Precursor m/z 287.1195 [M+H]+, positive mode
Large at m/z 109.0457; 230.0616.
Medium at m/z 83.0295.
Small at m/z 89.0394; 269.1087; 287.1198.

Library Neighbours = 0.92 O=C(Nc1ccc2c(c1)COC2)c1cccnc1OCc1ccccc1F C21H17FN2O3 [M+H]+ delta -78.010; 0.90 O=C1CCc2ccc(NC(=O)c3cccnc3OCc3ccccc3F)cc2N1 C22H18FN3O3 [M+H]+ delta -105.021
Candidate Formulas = C8H17ClF2N6O (+0.6 ppm), C18H19ClO (-0.8 ppm), C16H15FN2O2 (+1.6 ppm), C11H15F5N2O (+6.2 ppm); 31 CHNOPSFCl formulas within 10 ppm
Formula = C16H15FN2O2
Name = N-cyclopropyl-2-[(2-fluorophenyl)methoxy]pyridine-3-carboxamide
Smiles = O=C(NC1CC1)c1cccnc1OCc1ccccc1F
Instrument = Bruker timsTOF Pro 2
Collision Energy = 20/40/60 eV combined
Ccs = 164.2
